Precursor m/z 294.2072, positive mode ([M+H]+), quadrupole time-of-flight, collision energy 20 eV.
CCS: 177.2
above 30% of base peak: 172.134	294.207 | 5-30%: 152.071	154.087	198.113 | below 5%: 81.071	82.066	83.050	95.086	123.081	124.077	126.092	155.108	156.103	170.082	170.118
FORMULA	C17H27NO3
SMILES	CCOC(=O)CC1CCN(C(=O)CC2=CCCCC2)CC1
